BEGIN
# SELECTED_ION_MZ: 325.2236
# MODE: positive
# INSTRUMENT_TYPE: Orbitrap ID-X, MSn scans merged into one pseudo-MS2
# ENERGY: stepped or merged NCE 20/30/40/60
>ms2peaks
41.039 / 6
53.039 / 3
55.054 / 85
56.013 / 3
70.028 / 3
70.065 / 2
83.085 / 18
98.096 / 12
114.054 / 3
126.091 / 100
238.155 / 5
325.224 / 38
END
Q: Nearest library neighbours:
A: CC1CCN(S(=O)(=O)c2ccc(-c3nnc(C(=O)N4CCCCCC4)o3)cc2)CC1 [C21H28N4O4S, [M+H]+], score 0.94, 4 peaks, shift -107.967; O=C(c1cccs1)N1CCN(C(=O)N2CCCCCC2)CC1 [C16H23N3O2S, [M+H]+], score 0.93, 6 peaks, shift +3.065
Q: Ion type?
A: [M+H]+
Q: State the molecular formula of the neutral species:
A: C16H28N4O3
Q: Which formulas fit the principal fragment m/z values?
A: 126.091 C7H12NO+; 83.085 C6H11+; 55.054 C4H7+
Q: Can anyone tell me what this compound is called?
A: 1-{[4-(4-morpholinylcarbonyl)-1-piperazinyl]carbonyl}azepane
Q: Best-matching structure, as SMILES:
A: O=C(N1CCCCCC1)N1CCN(C(=O)N2CCOCC2)CC1
